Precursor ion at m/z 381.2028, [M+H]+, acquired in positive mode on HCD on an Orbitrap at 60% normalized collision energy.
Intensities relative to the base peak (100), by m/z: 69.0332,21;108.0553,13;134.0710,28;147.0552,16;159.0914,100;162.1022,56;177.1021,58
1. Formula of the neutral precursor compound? C20H24N6O2
2. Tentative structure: O=C(Nc1ccccc1N1CCCC1=O)NC1CCCN(c2ncccn2)C1
